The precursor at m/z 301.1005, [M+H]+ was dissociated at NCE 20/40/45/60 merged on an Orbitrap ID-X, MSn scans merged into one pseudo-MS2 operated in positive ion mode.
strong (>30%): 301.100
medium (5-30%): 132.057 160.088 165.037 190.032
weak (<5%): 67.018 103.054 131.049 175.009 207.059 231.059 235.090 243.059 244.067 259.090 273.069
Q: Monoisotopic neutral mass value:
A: 300.0932
Q: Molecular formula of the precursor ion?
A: C16H17N2O2S+
Q: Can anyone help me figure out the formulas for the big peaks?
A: 273.069 C14H13N2O2S+
Q: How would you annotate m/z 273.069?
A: C14H13N2O2S+
Q: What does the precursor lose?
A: C2H4 (ethylene) to 273.069
Q: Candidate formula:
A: C16H16N2O2S
Q: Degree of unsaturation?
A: 10
Q: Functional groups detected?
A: benzene ring; thiazole; pyrimidine
Q: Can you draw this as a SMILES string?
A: CCOc1ccc(-c2c(C)sc3nc(=O)cc(C)n23)cc1
Q: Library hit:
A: 3-(4-ethoxyphenyl)-2,5-dimethyl-7H-[1,3]thiazolo[3,2-a]pyrimidin-7-one
